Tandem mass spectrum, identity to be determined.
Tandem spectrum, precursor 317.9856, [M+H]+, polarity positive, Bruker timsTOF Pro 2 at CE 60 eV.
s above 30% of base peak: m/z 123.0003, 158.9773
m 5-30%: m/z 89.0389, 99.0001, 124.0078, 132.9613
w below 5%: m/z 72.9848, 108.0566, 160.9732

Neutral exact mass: 316.9793
Formula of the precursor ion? C11H10Cl2N3O2S+
What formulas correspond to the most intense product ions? 124.0078 C7H5Cl+; 123.0003 C7H4Cl+; 89.0389 C7H5+
Identify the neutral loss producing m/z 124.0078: C4H5ClN3O2S
Write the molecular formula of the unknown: C11H9Cl2N3O2S
Count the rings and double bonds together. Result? 8
Functional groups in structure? aniline nitrogen; sulfonamide; benzene ring; pyrimidine; aryl chloride
SMILES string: c1ccnc(NS(=O)(=O)Cc2ccc(Cl)cc2Cl)n1
